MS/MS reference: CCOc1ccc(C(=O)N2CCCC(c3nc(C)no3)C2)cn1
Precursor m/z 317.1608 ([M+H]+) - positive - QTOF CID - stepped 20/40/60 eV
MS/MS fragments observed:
94.0293,17 (C5H4NO+);
122.0242,84 (C6H4NO2+);
139.0870,2 (C7H11N2O+);
150.0557,100 (C8H8NO2+);
168.1135,2 (C8H14N3O+);
317.1615,15 (C16H21N4O3+)
